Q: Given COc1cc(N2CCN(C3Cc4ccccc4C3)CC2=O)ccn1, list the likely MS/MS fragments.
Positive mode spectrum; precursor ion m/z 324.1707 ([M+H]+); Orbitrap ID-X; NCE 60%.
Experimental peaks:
s > 30 %:
117.070 [C9H9+], 137.071 [C7H9N2O+], 151.087 [C8H11N2O+]
m 5–30 %:
80.049 [C5H6N+], 91.054 [C7H7+], 108.044 [C6H6NO+], 115.054 [C9H7+], 123.068 [C7H9NO+], 136.063 [C7H8N2O+], 148.063 [C8H8N2O+], 165.102 [C9H13N2O+]
w ≤ 5 %:
44.049 [C2H6N+], 110.060 [C6H8NO+], 123.091 [C7H11N2+], 135.044, 135.055 [C7H7N2O+], 146.096 [C10H12N+], 149.071 [C8H9N2O+], 160.112 [C11H14N+], 180.113 [C9H14N3O+]
